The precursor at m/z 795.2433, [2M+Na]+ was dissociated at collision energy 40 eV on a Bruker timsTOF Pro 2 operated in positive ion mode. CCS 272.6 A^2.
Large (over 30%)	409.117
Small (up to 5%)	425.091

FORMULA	C23H18N2O4
FRAGMENTS	409.117 C23H18N2NaO4+
